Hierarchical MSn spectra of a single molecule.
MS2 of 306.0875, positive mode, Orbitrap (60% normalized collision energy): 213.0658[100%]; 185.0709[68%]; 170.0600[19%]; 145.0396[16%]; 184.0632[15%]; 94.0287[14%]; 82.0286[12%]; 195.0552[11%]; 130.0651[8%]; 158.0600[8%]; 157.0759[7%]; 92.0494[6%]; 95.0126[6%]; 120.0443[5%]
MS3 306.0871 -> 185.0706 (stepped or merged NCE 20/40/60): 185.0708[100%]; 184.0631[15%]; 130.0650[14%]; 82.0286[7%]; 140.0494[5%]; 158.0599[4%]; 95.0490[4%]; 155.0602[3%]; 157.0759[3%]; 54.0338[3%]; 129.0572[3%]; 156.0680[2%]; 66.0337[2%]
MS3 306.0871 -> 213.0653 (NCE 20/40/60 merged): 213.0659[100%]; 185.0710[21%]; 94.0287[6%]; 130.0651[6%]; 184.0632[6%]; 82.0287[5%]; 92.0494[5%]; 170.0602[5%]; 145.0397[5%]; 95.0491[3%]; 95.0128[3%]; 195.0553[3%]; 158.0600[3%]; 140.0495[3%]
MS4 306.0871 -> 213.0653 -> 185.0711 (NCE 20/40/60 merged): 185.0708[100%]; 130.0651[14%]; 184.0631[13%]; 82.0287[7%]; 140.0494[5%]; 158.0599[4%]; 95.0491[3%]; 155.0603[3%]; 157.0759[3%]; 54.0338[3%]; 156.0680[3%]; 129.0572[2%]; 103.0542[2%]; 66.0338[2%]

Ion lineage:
C17H12N3O3+ -(C6H3NO2)-> C11H9N2O+
C17H12N3O3+ -(C5H3NO)-> C12H9N2O2+ -(CO)-> C11H9N2O+
{"adduct": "[M+H]+", "formula": "C17H11N3O3", "name": "2-(2-furyl)-3-[(2-furylmethylene)amino]-4(3H)-quinazolinone", "smiles": "c12ccccc1nc(-c1ccco1)n(N=Cc1ccco1)c2=O"}
